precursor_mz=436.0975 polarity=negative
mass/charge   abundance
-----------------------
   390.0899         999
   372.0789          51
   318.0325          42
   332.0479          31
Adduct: [M+HCOO]-
Formula: C20H19ClFNO4
Class: Benzopyrans / 1-benzopyrans
Smiles: CC(=O)c1ccc2c(c1)C(NC(=O)c1ccc(F)c(Cl)c1)C(O)C(C)(C)O2
Name: Tonabersat
Instrument: Orbitrap ID-X
Collision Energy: NCE 20%
